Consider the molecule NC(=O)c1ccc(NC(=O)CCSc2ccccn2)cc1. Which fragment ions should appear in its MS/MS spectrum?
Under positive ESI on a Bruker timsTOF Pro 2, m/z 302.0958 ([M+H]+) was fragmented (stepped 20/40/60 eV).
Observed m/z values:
| m/e | int (%) | Ion |
| ----- | ----- | ----- |
| 78.0341 | 18 | C5H4N+ |
| 94.0655 | 13 | C6H8N+ |
| 112.0224 | 100 | C5H6NS+ |
| 114.0183 | 5 |  |
| 120.0455 | 7 | C7H6NO+ |
| 148.0763 | 14 | C9H10NO+ |
| 166.0327 | 11 | C8H8NOS+ |
| 191.0826 | 32 | C10H11N2O2+ |
Ion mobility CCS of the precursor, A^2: 174.5
